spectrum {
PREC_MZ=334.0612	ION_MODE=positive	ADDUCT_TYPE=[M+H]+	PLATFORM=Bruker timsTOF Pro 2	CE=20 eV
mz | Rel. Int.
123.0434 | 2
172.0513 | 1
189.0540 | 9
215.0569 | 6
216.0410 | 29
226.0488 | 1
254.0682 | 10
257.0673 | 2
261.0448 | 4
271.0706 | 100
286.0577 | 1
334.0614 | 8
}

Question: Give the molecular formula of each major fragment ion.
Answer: 271.0706 C12H9N5O3+; 254.0682 C12H8N5O2+
Question: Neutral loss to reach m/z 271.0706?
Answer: CH3OS
Question: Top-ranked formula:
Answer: C13H11N5O4S
Question: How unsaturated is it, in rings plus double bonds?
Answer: 11
Question: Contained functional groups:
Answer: nitro; benzene ring; pyrazole
Question: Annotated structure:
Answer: CS(=O)Cc1noc(-c2ccn(-c3cccc([N+](=O)[O-])c3)n2)n1
